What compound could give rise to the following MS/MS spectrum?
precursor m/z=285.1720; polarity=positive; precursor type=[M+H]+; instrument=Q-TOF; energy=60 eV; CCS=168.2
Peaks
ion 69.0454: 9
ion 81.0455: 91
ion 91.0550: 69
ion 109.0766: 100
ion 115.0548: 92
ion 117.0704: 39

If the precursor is [M+H]+, then M = 285.1720 - 1.0073 = 284.1647 Da.
The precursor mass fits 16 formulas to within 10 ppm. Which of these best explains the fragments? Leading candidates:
C13H21FN4O2 -0.5 ppm, 77%
C14H25N2O2P -2.3 ppm, 77%
C16H20N4O +3.6 ppm, 100%
C13H24N4OS -8.3 ppm, 77%
C9H17FN10 +9.0 ppm, 100%
No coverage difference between C16H20N4O and C9H17FN10 was observed; formula = C16H20N4O (+3.6 ppm, RDBE 9).
Peak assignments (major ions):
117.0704 C9H9+, loss of C7H12N4O
115.0548 C9H7+, loss of C7H14N4O
109.0766 C6H9N2+, loss of C10H12N2O
91.0550 C7H7+, loss of C9H14N4O; benzyl/tropylium
81.0455 C4H5N2+, loss of C12H16N2O
69.0454 C3H5N2+, loss of C13H16N2O
Likely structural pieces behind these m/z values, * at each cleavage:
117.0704 *CCC(*)c1ccccc1
115.0548 *CCC(*)c1ccccc1
109.0766 *CCCn1cccn1
91.0550 *C(*)c1ccccc1
Our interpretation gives 2-phenyl-N-[3-(1H-pyrazol-1-yl)propyl]azetidine-1-carboxamide (C16H20N4O): C(=O)(NCCCn1cccn1)N1CCC1c1ccccc1
